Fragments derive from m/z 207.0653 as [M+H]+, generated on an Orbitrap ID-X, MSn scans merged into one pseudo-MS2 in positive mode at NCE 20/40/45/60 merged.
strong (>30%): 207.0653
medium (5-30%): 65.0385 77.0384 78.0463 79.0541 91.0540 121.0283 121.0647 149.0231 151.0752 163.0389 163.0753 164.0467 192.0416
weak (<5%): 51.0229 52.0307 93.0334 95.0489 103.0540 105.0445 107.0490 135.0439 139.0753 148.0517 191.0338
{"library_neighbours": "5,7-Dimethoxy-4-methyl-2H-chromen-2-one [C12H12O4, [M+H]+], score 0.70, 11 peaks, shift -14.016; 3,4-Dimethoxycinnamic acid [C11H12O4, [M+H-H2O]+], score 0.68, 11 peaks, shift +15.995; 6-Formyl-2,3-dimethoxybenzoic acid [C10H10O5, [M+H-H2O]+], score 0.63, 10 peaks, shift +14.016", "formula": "C11H10O4", "neutral_losses": "CH3 (a methyl radical) to 192.0416", "diagnostic_ions": "77.0384 = phenyl", "class": "Coumarins and derivatives", "np_class": "Shikimates and Phenylpropanoids / Coumarins", "smiles": "c1c(OC)cc2oc(=O)ccc2c1OC", "name": "citropten", "reported_from": "Citrus medica, Toddalia asiatica and others"}
